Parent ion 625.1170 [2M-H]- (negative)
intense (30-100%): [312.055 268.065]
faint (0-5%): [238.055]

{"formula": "C13H15NO6S", "fragments": "312.055 C13H14NO6S-; 268.065 C12H14NO4S-", "smiles": "CC1CN(S(=O)(=O)c2cccc3c2OCO3)CC1C(=O)O", "instrument": "Bruker timsTOF Pro 2", "collision_energy": "40 eV", "ccs": "226.0"}
